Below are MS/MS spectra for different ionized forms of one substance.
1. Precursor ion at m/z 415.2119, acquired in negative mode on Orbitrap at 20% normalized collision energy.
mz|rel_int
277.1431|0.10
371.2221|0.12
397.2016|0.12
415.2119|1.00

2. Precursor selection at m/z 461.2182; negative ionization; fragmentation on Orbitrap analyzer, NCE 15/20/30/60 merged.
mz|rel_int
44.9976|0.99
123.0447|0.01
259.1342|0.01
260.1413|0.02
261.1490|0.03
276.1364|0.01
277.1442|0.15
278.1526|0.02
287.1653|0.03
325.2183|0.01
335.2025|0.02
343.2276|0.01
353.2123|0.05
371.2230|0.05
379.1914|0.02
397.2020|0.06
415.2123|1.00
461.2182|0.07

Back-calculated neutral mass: 416.2192 from 415.2119 as [M-H]-, 416.2200 from 461.2182 as [M+HCOO]-.
From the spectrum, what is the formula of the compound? C24H32O6
Propose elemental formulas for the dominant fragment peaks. from the [M+HCOO]- precursor, 415.2123 C24H31O6-; 397.2020 C24H29O5-; 371.2230 C23H31O4-; 353.2123 C23H29O3-; 277.1442 C16H21O4-
Biosynthetic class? Terpenoids; Steroids
Propose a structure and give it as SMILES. C12(C)C(O)C(=O)C3C(CCC4CC(O)CCC43C)C1(O)CCC2c1ccc(=O)oc1
